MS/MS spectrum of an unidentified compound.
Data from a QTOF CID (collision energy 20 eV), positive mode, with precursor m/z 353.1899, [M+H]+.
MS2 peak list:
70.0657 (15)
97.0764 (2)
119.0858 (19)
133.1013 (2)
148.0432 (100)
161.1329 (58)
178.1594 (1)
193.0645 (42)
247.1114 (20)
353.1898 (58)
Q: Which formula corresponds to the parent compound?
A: C18H28N2O3S
Q: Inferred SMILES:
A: CCc1ccc(C(C)(C)CNC(=O)C2CCCN2S(C)(=O)=O)cc1
